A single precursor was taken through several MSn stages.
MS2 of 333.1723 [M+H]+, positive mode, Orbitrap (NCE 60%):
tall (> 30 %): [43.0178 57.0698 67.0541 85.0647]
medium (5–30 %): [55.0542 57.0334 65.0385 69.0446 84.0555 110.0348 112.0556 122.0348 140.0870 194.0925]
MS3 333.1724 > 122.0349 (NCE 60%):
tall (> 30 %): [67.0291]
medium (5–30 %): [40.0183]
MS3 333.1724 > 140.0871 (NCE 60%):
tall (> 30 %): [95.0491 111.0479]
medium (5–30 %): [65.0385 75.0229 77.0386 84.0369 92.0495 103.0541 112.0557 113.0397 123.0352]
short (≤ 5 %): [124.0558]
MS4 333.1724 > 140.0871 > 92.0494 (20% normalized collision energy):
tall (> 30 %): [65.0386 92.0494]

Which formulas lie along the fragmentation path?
C17H22FN4O2+ -(C12H18FNO)-> C5H4N3O+
C17H22FN4O2+ -(C9H11N3O2)-> C8H11FN+ -(C2H5F)-> C6H6N+
FORMULA: C17H21FN4O2
SMILES: CCc1ccc(NC(=O)Nc2cnn(CC3CCCO3)c2)cc1F
